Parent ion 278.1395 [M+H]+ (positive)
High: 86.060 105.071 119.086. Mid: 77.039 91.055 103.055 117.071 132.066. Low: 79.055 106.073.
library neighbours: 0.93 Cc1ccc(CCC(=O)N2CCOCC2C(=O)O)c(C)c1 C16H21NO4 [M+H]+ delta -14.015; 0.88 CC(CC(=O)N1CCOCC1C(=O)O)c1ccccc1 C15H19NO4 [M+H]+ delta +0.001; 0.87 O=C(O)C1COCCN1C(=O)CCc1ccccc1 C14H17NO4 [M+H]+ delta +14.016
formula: C15H19NO4
smiles: Cc1ccccc1CCC(=O)N1CCOC(C(=O)O)C1
instrument: Bruker timsTOF Pro 2
collision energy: 40 eV
ccs: 159.6
